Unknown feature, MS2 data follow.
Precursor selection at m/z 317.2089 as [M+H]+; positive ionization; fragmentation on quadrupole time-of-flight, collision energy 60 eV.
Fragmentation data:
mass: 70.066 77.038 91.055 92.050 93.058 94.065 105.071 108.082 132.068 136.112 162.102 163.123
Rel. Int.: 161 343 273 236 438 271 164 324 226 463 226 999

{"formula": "C16H24N6O", "smiles": "n1c(COC)n[nH]c1C1CN(CCn2cccn2)CC1C1CC1", "name": "5-[(3R,4R)-4-cyclopropyl-1-[2-(1H-pyrazol-1-yl)ethyl]pyrrolidin-3-yl]-3-(methoxymethyl)-1H-1,2,4-triazole"}
